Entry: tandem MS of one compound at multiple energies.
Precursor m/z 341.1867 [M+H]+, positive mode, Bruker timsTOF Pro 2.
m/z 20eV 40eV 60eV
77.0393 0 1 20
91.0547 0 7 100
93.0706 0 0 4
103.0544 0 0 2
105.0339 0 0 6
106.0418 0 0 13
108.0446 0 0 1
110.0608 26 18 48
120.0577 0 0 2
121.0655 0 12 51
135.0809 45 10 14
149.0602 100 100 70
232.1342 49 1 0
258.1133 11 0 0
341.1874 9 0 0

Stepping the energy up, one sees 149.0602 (C9H9O2+) lose its lead to 91.0547 (C7H7+).
Q: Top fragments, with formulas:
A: 232.1342 C14H18NO2+; 149.0602 C9H9O2+; 135.0809 C9H11O+; 121.0655 C8H9O+; 110.0608 C6H8NO+; 106.0418 C7H6O+; 91.0547 C7H7+; 77.0393 C6H5+
Q: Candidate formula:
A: C20H24N2O3
Q: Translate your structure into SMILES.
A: COc1cc(C(=O)N2CCC(Oc3ccncc3C)CC2)ccc1C
